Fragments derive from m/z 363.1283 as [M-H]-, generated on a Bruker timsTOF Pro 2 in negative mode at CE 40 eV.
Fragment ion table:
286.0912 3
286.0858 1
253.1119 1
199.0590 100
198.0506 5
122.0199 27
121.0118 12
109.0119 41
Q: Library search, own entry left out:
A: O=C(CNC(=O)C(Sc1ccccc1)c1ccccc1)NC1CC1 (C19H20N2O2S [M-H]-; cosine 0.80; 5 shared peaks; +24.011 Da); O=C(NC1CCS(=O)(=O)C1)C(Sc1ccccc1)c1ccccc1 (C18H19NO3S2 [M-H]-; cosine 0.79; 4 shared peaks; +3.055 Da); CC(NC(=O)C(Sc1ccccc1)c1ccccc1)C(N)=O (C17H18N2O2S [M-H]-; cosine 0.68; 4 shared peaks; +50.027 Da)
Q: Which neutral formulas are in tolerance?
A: C20H20N4OS (-0.6 ppm), C10H26FN4O5PS (+2.8 ppm), C12H21FN6O4S (+7.3 ppm), C13H14F2N10O (+9.8 ppm); 98 CHNOPSFCl formulas within 10 ppm
Q: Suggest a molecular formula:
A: C20H20N4OS
Q: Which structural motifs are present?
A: amide, thioether, benzene ring
Q: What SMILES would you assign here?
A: O=C(NCc1nnc2n1CCC2)C(Sc1ccccc1)c1ccccc1
